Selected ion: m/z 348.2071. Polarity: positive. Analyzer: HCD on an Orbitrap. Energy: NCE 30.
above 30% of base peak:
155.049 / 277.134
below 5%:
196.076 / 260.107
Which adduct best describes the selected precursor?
[M+H]+
Which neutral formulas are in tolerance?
C22H25N3O (+0.2 ppm), C14H29N5O3S (+2.1 ppm), C15H22FN9 (+4.6 ppm); 13 CHNOPSFCl formulas within 5 ppm
Molecular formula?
C22H25N3O
Precursor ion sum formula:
C22H26N3O+
Assign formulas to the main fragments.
277.134 C18H17N2O+, 155.049 C11H7O+
Characteristic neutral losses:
C4H9N (pyrrolidine) to 277.134
Tentative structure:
c1cc2ccccc2cc1C(=O)NCC(c1cccn1C)N1CCCC1
